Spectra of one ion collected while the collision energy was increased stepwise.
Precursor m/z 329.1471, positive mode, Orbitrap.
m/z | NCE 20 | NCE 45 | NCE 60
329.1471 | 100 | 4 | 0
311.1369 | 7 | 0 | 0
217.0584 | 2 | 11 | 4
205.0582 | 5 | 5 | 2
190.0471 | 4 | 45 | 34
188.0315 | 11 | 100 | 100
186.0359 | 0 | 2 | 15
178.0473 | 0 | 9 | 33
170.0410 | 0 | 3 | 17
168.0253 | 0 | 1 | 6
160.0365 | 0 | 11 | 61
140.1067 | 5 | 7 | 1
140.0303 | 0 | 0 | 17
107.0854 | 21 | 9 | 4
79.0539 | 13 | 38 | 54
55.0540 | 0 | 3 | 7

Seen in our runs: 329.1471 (C16H20F3N2O2+) tops the low-energy scan, 188.0315 (C8H5F3NO+) tops the high-energy scan.
adduct	[M+H]+
fragments	217.0584 C9H8F3N2O+, 190.0471 C8H7F3NO+, 188.0315 C8H5F3NO+, 170.0410 C8H6F2NO+, 160.0365 C7H5F3N+, 140.0303 C7H4F2N+, 107.0854 C8H11+, 79.0539 C6H7+
formula	C16H19F3N2O2
smiles	c1cc(C(F)(F)F)nc(C)c1C(=O)N1CCC(O)C12CCCC2
